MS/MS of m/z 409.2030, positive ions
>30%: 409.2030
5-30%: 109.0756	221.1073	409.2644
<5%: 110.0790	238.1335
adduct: [M+H]+
neutral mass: 408.1950
candidate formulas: C20H29ClF4N2 (+0.5 ppm), C14H27F2N8O2P (-1.3 ppm), C26H24N4O (+1.7 ppm), C12H27F3N6O6 (+3.2 ppm), C15H32N6O3S2 (-4.9 ppm); 51 CHNOPSFCl formulas within 5 ppm
formula: C26H24N4O
fragments: 238.1335 C15H16N3+, 221.1073 C15H13N2+
smiles: O=C(CCn1ccc2ccccc21)NC(Cc1ccccc1)c1nc2ccccc2[nH]1
instrument: Orbitrap ID-X
collision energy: 20% (normalized)
